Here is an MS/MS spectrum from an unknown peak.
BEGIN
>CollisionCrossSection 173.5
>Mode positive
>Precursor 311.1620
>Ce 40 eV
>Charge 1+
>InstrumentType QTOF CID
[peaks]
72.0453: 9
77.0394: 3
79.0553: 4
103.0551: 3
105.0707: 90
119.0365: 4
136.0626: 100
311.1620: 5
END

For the [M+H]+ case the neutral comes to 311.1620 - 1.0073 = 310.1547 Da.
32 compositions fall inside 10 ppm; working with C16H18N6O (+1.7 ppm; RDBE 11).
What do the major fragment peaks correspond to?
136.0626 C5H6N5+, loss of C11H13NO; protonated adenine
119.0365 C5H3N4+, loss of C11H16N2O
105.0707 C8H9+, loss of C8H10N6O
79.0553 C6H7+, loss of C10H12N6O
72.0453 C3H6NO+, loss of C13H13N5
Which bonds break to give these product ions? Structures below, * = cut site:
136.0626 *n1cnc2c(N)ncnc21
119.0365 *c1ncnc2c1ncn2*
105.0707 *C(C)c1ccccc1
79.0553 *c1ccccc1
The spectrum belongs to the C16H18N6O compound CC(NC(=O)CCn1cnc2c(N)ncnc21)c1ccccc1.
